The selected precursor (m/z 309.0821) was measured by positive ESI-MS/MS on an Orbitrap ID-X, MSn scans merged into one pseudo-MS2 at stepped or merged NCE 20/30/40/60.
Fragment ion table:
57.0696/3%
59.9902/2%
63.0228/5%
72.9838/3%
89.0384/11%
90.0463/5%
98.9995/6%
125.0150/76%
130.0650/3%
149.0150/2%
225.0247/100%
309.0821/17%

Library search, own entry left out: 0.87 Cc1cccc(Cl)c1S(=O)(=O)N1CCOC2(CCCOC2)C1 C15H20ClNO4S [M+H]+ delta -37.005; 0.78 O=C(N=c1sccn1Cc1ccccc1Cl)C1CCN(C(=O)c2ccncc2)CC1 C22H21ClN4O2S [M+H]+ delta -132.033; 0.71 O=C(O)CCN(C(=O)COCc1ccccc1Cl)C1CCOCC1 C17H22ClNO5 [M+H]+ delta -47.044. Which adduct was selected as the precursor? [M+H]+. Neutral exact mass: 308.0750. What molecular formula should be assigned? C15H17ClN2OS. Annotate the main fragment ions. 225.0247 C10H10ClN2S+, 125.0150 C7H6Cl+, 89.0384 C7H5+. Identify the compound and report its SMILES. CCCCC(=O)Nc1ncc(Cc2ccccc2Cl)s1.
